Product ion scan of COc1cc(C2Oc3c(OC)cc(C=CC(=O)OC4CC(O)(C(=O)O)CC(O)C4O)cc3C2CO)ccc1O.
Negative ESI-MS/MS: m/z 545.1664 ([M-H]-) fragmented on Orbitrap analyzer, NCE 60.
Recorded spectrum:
[93.0346, 254] C6H5O-,[111.0452, 225] C6H7O2-,[148.0530, 129] C9H8O2-,[155.0350, 137] C7H7O4-,
[173.0453, 159] C7H9O5-,[191.0350, 130] C10H7O4-,[191.0558, 339] C7H11O6-,[249.0548, 110] C16H9O3-,
[251.0703, 209] C16H11O3-,[263.0703, 196] C17H11O3-,[264.0783, 131] C17H12O3-,[267.0652, 999] C16H11O4-,
[279.0650, 617] C17H11O4-,[282.0885, 357] C17H14O4-,[294.0519, 205] C17H10O5-,[295.0598, 229] C17H11O5-,
[307.0600, 145] C18H11O5-,[323.0544, 621],[326.0779, 220] C18H14O6-,[338.0774, 180] C19H14O6-
